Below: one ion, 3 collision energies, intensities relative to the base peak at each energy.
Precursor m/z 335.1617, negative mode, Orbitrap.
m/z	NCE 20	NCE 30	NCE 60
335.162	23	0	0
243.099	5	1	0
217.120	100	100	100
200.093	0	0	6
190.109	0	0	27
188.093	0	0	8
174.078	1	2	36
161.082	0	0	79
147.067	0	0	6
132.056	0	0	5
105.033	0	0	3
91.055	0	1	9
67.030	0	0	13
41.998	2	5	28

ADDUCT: [M-H]-
FRAGMENTS: 217.120 C10H13N6-; 190.109 C9H12N5-; 174.078 C8H8N5-; 161.082 C8H9N4-; 67.030 C3H3N2-; 41.998 CNO-
FORMULA: C18H20N6O
SMILES: Cc1nc(NCCNC(=O)Cc2ccccc2)cc(-n2cccn2)n1
